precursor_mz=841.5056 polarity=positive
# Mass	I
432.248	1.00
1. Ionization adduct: [2M+Na]+
2. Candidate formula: C21H35N3O5
3. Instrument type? Bruker timsTOF Pro 2
4. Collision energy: 40 eV
5. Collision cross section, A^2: 281.9
